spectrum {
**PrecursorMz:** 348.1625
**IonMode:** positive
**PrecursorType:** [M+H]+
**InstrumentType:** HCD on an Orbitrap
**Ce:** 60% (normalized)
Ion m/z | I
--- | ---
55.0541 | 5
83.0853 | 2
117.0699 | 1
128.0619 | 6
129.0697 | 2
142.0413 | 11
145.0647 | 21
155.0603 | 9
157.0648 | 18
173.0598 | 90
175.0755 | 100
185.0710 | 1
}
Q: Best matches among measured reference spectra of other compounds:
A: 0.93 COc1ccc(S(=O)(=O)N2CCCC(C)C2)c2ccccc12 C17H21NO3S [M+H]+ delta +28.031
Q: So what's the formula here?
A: C19H25NO3S
Q: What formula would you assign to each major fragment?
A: 157.0648 C11H9O+; 145.0647 C10H9O+; 142.0413 C10H6O+
Q: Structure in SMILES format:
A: CCN(C1CCCCC1)S(=O)(=O)c1ccc(OC)c2ccccc12
Q: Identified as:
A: N-cyclohexyl-N-ethyl-4-methoxynaphthalene-1-sulfonamide
